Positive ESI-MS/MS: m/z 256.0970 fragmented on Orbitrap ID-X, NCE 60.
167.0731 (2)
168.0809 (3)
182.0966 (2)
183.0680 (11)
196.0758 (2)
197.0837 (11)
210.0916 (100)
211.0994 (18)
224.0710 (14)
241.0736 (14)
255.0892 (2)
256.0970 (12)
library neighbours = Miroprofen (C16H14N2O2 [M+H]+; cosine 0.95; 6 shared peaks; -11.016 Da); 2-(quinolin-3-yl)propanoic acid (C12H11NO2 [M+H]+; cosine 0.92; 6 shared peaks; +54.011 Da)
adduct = [M+H]+
formula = C15H13NO3
neutral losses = CH3 (a methyl radical) to 241.0736; CH2O2 (formic acid (or H2O + CO)) to 210.0916
class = Benzopyrans / 1-benzopyrans
smiles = CC(C(=O)O)c1ccc2c(c1)Cc1cccnc1O2
name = pranoprofen
